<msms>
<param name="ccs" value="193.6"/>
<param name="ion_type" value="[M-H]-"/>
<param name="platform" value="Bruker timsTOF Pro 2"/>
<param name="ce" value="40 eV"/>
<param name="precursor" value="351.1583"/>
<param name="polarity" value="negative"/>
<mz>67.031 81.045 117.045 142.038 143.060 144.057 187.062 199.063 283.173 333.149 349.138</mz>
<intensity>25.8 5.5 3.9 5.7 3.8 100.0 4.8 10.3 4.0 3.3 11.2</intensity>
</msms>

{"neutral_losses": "H2O (water) to 333.149", "formula": "C18H20N6O2", "groups": "amide, alcohol, benzene ring, imidazole", "smiles": "O=C(NC1CC(Cn2ccnc2)CC1O)c1ccc(-n2cnnc2)cc1"}
